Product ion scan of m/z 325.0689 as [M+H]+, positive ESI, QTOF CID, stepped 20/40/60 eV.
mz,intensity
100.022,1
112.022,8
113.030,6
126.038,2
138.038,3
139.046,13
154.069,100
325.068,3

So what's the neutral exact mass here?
324.0602
Composition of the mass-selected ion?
C14H17N2O3S2+
Which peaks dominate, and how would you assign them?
154.069 C8H12NS+; 139.046 C7H9NS+; 138.038 C7H8NS+; 112.022 C5H6NS+
Fragment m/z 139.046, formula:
C7H9NS+
Anyone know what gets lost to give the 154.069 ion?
C6H5NO3S
Formula:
C14H16N2O3S2
Anyone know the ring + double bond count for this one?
8
functional_groups:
carboxylic acid, amide, thiophene, thiazole
Any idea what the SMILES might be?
CCC(C)(NC(=O)c1ccc(C(=O)O)s1)c1nc(C)cs1
